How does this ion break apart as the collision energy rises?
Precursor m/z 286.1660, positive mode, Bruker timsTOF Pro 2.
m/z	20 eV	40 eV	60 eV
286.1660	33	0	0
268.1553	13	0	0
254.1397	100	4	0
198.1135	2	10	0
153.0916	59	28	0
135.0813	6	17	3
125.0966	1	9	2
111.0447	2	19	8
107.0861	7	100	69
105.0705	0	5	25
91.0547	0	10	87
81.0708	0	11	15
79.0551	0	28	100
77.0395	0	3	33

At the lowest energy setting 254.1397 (C13H20NO4+) is the base peak; at the highest, 79.0551 (C6H7+) is.
ADDUCT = [M+H]+
FORMULA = C14H23NO5
SMILES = COC(CO)CNC(=O)C12CCC(C(=O)O)(CC1)CC2
